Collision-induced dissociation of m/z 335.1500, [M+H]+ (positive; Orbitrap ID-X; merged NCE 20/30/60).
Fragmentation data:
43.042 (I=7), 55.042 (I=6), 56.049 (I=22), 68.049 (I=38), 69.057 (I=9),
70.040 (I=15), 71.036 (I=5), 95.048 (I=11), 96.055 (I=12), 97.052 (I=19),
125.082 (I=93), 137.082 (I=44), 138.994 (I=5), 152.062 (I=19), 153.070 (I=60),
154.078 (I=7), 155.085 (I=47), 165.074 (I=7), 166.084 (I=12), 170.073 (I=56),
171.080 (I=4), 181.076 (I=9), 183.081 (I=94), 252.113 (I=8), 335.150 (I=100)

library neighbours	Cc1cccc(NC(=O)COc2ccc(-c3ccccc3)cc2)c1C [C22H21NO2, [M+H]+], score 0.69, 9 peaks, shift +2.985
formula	C19H18N4O2
groups	amide; benzene ring
name	2-{[1,1'-biphenyl]-4-yloxy}-1-[3-(2H-1,2,3-triazol-2-yl)azetidin-1-yl]ethan-1-one
smiles	O=C(COc1ccc(-c2ccccc2)cc1)N1CC(n2nccn2)C1
